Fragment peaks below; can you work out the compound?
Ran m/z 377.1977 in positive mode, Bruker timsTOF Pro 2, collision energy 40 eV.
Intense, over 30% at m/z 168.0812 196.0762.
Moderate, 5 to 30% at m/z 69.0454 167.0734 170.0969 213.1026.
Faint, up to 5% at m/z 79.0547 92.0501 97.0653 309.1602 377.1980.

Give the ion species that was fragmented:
[M+H]+
Assigned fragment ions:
309.1602 C19H21N2O2+, 213.1026 C13H13N2O+, 196.0762 C13H10NO+, 170.0969 C12H12N+, 168.0812 C12H10N+, 167.0734 C12H9N+, 97.0653 C6H9O+, 69.0454 C3H5N2+
Annotation, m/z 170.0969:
C12H12N+
Which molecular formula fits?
C22H24N4O2
Which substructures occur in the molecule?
amide, alcohol, aniline nitrogen, benzene ring, imidazole
Give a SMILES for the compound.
O=C(NC1CC(Cn2ccnc2)CC1O)c1cccc(Nc2ccccc2)c1
Compound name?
rac-N-[(1R,2R)-2-hydroxy-4-[(1H-imidazol-1-yl)methyl]cyclopentyl]-3-(phenylamino)benzamide
